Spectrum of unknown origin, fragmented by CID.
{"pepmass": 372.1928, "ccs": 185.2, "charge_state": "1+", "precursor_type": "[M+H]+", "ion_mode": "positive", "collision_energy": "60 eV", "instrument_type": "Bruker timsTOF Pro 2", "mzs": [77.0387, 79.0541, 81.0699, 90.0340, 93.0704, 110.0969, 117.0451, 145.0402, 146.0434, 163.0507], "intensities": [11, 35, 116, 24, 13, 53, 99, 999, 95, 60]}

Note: [M+H]+ assumed; M = 372.1928 - 1.0073 = 371.1855 Da.
Of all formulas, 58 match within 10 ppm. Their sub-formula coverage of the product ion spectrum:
C13H25N9O2S +0.9 ppm, 94%
C20H25N3O4 +2.7 ppm, 94%
C14H26N7O3P +5.5 ppm, 94%
Equal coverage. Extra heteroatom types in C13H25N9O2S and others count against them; C20H25N3O4 stands (+2.7 ppm, RDBE 10).
Fragment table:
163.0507 C8H7N2O2+, loss of C12H19NO2
145.0402 C8H5N2O+, loss of C12H21NO3
117.0451 C7H5N2+, loss of C13H21NO4
110.0969 C7H12N+, loss of C13H14N2O4
81.0699 C6H9+, loss of C14H17N3O4
Best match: tert-butyl 4-{imidazo[1,2-a]pyridine-2-carbonyloxy}-octahydrocyclopenta[c]pyrrole-2-carboxylate (C20H25N3O4), SMILES C1C2C(CCC2OC(=O)c2cn3ccccc3n2)CN1C(=O)OC(C)(C)C
